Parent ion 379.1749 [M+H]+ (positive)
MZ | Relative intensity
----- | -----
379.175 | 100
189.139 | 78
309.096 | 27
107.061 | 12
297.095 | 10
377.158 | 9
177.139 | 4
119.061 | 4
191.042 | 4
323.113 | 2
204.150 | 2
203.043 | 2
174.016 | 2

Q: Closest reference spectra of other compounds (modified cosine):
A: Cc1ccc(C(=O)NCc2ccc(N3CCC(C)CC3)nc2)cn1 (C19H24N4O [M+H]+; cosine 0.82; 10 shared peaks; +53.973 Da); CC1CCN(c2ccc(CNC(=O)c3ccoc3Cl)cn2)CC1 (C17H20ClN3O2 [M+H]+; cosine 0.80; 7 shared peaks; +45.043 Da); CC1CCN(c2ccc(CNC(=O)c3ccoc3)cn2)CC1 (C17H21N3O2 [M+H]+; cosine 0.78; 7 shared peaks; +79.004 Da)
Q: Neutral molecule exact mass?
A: 378.1667
Q: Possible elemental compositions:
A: C19H21F3N4O (+2.3 ppm), C21H30O2S2 (-2.9 ppm), C17H26N6S2 (+4.2 ppm), C20H30Cl2F2 (-4.3 ppm), C11H29ClFN6O3P (-9.3 ppm); 88 CHNOPSFCl formulas within 10 ppm
Q: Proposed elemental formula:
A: C19H21F3N4O
Q: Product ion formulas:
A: 309.096 C14H12F3N4O+; 297.095 C13H12F3N4O+; 191.042 C7H6F3N2O+; 189.139 C12H17N2+; 177.139 C11H17N2+; 119.061 C7H7N2+; 107.061 C6H7N2+
Q: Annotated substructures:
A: amide; pyridine; trifluoromethyl
Q: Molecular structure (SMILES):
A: O=C(NCc1ccc(N2CCCCCC2)nc1)c1ccc(C(F)(F)F)nc1
Q: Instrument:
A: Bruker timsTOF Pro 2
Q: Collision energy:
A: 40 eV
Q: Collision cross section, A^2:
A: 198.3
